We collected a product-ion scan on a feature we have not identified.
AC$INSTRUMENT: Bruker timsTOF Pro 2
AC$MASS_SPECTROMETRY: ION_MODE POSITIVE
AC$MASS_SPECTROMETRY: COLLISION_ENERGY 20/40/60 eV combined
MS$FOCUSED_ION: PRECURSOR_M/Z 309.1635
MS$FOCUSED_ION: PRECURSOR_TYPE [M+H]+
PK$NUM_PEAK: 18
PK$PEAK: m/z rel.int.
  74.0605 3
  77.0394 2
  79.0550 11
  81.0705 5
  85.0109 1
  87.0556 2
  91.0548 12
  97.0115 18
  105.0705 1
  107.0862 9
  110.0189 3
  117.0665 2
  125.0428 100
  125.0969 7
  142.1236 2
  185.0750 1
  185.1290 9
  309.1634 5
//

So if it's [M+H]+, the molecule itself is 309.1635 - 1.0073 = 308.1562 Da.
With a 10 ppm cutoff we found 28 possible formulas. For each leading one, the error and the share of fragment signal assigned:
C16H24N2O2S +1.2 ppm, 100%
C13H25FN2O3S -2.5 ppm, 92%
C9H21FN8OS +6.2 ppm, 94%
Looks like C16H24N2O2S is the answer: fragments fit, +1.2 ppm, RDBE 6.
Product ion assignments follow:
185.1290 C9H17N2O2+, loss of C7H8S
125.0969 C8H13O+, loss of C8H12N2OS
125.0428 C7H9S+, loss of C9H16N2O2
107.0862 C8H11+, loss of C8H14N2O2S
97.0115 C5H5S+, loss of C11H20N2O2
91.0548 C7H7+, loss of C9H18N2O2S
79.0550 C6H7+, loss of C10H18N2O2S
Candidate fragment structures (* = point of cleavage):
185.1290 *NC(=O)NC1CCOC(C2CC2)C1
125.0969 *C1CCOC(C2CC2)C1
125.0428 *C(C)c1ccc(C)s1
97.0115 *c1ccc(C)s1
In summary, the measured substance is Cc1ccc(C(C)NC(=O)NC2CCOC(C3CC3)C2)s1, of composition C16H24N2O2S.
Isomers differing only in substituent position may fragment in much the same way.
